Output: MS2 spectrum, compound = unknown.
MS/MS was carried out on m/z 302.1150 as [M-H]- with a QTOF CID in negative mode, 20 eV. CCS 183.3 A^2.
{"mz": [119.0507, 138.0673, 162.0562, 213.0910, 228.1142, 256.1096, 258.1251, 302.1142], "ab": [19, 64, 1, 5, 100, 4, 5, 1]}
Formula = C15H17N3O4
Smiles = COc1ccc(CNC(=O)c2cc(C)nn2C)cc1C(=O)O
